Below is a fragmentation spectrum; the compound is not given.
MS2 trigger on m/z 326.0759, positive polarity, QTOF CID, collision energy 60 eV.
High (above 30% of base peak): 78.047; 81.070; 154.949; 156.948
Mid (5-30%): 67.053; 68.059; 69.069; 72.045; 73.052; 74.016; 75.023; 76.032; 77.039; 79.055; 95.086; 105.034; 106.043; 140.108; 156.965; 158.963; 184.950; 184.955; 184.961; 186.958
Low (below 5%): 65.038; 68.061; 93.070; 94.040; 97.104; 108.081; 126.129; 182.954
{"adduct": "[M+H]+", "neutral_mass": "325.0677", "precursor_ion": "C15H21BrNO2+", "fragments": "154.949 C6H4Br+, 140.108 C8H14NO+, 81.070 C6H9+, 78.047 C6H6+, 77.039 C6H5+", "diagnostic_ions": "77.039 = phenyl", "formula": "C15H20BrNO2", "rdbe": "6", "groups": "amide, benzene ring, aryl bromide", "smiles": "O=C(COc1ccccc1Br)NCC1CCCCC1"}
